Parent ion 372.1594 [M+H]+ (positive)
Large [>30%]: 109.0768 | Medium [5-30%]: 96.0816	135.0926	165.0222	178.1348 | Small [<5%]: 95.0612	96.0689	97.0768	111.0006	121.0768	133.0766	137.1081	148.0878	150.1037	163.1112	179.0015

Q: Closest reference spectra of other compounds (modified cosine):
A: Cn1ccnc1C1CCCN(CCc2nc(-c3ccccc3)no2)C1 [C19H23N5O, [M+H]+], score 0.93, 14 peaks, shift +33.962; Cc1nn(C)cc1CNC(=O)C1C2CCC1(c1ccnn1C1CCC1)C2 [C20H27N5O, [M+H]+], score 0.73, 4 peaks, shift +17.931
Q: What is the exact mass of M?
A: 371.1513
Q: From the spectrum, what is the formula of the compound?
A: C19H22ClN5O
Q: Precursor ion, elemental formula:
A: C19H23ClN5O+
Q: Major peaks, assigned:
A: 165.0222 C8H6ClN2+, 135.0926 C8H11N2+, 109.0768 C6H9N2+
Q: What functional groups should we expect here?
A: tertiary amine; benzene ring; piperidine; imidazole; aryl chloride
Q: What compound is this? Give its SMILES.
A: c1cn(C)c(C2CCCN(CCc3nc(-c4cccc(Cl)c4)no3)C2)n1
Q: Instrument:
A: Bruker timsTOF Pro 2
Q: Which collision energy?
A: 60 eV
Q: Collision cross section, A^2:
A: 185.2
